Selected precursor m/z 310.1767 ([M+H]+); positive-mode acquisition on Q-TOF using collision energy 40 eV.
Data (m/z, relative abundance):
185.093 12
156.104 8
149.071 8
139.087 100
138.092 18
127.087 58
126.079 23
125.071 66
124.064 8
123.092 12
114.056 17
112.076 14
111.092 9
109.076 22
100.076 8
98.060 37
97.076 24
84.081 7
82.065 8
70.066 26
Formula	C15H23N3O4
Smiles	Cc1nn(C)c(C)c1OCC(=O)N(CC(C)C(=O)O)C1CC1
